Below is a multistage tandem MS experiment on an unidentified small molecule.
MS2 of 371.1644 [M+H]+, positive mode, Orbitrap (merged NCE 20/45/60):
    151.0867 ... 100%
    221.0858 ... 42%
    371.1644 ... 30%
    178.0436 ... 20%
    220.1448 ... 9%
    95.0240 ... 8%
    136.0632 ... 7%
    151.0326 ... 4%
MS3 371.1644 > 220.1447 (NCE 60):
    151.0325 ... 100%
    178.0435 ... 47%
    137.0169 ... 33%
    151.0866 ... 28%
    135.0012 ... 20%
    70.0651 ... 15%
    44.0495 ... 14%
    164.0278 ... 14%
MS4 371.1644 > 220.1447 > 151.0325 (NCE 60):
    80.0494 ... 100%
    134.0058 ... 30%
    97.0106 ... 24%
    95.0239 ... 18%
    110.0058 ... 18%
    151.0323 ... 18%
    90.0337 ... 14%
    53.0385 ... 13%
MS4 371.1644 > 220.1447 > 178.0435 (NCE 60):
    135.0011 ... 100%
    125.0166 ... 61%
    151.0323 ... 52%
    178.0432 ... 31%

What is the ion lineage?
C18H23N6OS+ -(C6H5N3S)-> C12H18N3O+
FORMULA	C18H22N6OS
SMILES	CC(C)(C)c1[nH]ncc1C(=O)N1CCN(c2ncnc3sccc23)CC1
